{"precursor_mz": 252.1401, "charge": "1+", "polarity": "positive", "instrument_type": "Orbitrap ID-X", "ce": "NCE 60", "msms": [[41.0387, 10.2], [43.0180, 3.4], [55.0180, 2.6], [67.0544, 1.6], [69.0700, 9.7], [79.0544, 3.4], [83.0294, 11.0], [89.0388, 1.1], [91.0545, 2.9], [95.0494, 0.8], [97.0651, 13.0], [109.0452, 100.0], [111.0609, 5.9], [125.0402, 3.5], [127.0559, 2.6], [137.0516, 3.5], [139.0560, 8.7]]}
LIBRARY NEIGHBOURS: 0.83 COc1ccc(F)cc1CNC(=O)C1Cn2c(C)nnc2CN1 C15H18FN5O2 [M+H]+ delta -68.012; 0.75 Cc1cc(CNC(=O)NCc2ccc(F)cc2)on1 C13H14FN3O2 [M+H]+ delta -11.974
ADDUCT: [M+H]+
NEUTRAL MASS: 251.1322
FORMULA: C14H18FNO2
SMILES: COc1ccc(F)cc1CNC(=O)C1CC1(C)C
